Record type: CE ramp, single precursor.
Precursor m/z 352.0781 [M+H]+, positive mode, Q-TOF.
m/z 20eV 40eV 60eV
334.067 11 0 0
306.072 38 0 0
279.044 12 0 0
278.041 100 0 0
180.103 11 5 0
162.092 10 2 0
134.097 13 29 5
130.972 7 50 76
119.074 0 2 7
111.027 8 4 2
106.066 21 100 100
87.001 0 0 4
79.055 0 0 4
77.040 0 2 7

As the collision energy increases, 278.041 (C14H13ClNOS+) gives way to 106.066 (C7H8N+) as the dominant ion.
Determine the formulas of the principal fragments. 334.067 C17H17ClNO2S+; 306.072 C16H17ClNOS+; 278.041 C14H13ClNOS+; 180.103 C10H14NO2+; 162.092 C10H12NO+; 134.097 C9H12N+; 130.972 C5H4ClS+; 106.066 C7H8N+. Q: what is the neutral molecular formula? C17H18ClNO3S. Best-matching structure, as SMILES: CC(Cc1ccc(NC(=O)CCc2ccc(Cl)s2)cc1)C(=O)O.
